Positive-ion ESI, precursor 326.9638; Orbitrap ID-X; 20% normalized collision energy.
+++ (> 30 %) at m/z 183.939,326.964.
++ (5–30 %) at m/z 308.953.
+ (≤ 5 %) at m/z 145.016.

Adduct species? [M+H]+. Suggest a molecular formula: C11H8BrClN4O. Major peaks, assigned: 308.953 C11H7BrClN4+; 183.939 C6H3BrNO+. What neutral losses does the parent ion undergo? H2O (water) to 308.953. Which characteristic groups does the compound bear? amide, pyridine, aryl chloride, aryl bromide. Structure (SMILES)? O=C(NNc1cccc(Cl)n1)c1cncc(Br)c1.
